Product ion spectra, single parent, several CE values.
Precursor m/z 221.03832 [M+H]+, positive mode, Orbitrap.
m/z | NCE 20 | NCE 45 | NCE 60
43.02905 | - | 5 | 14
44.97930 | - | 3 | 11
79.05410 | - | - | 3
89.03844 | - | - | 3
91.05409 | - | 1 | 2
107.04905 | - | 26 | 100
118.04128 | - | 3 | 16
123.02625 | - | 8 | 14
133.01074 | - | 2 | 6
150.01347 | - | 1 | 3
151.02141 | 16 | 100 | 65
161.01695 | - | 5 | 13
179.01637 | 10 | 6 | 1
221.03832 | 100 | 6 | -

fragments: 161.01695 C8H5N2S+; 151.02141 C8H7OS+; 123.02625 C7H7S+; 118.04128 C8H6O+; 43.02905 CH3N2+
formula: C10H8N2O2S
smiles: NC1=NC(=O)C(=Cc2ccc(O)cc2)S1
